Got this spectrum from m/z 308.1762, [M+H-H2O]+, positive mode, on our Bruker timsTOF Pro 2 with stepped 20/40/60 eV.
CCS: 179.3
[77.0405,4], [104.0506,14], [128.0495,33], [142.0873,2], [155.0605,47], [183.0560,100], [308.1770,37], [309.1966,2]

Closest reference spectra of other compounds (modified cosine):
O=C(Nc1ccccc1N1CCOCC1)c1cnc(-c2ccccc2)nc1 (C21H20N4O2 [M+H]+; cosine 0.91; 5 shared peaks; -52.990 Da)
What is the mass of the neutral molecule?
325.1790
Which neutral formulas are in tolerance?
C10H25FN7O2P (+1.1 ppm), C19H23N3O2 (+1.4 ppm), C13H25F2N3O4 (-5.6 ppm); 27 CHNOPSFCl formulas within 10 ppm
Molecular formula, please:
C19H23N3O2
Suggested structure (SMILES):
C(=O)(c1cnc(-c2ccccc2)nc1)N1CC(C)(C)OC(C)(C)C1
